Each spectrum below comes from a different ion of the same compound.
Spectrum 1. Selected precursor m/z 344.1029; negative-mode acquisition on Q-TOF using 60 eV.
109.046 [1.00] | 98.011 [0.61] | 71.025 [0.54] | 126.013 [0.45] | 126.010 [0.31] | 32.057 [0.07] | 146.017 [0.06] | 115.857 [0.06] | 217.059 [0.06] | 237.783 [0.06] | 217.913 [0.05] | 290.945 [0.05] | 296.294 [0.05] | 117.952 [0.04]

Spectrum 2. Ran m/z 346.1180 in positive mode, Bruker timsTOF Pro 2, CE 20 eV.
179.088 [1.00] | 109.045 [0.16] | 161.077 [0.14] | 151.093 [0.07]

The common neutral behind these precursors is 345.1102 from 344.1029 as [M-H]-; 345.1107 from 346.1180 as [M+H]+.
FORMULA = C15H15F4N3O2
FRAGMENTS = from the [M+H]+ precursor, 109.045 C7H6F+
SMILES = CC(CC(=O)NCc1nc(C(F)(F)F)no1)Cc1cccc(F)c1
